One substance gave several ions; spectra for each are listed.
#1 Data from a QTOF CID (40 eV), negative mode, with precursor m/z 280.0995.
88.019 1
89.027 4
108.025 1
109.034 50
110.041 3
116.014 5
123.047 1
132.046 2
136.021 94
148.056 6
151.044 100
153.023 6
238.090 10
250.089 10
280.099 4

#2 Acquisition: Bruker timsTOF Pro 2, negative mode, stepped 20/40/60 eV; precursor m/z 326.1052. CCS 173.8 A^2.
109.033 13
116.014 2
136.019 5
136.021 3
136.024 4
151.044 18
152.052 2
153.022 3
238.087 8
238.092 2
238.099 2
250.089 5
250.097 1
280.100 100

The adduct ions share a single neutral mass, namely 281.1068 from 280.0995 as [M-H]-, 281.1070 from 326.1052 as [M+HCOO]-.
{"formula": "C14H16FNO4", "fragments": "from the [M-H]- precursor, 250.089 C13H13FNO3-; 238.090 C12H13FNO3-; 151.044 C8H6FNO-; 136.021 C7H3FNO-; 109.034 C6H4FN-", "smiles": "CC1(COC(=O)c2cc(NC(C)=O)ccc2F)COC1", "name": "(3-methyloxetan-3-yl)methyl 5-acetamido-2-fluorobenzoate"}
